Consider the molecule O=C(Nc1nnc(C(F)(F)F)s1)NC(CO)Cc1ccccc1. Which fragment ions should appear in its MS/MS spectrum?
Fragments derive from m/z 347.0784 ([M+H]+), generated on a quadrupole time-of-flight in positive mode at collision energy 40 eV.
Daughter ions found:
FAINT, 0-5%	91.0106 / 117.0707 / 195.9807 [C4HF3N3OS+]
MODERATE, 5-30%	91.0546 [C7H7+] / 149.9930 [C3H2F2N3S+] / 171.9958
INTENSE, 30-100%	170.0000 [C3H3F3N3S+]
CCS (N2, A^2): 173.1
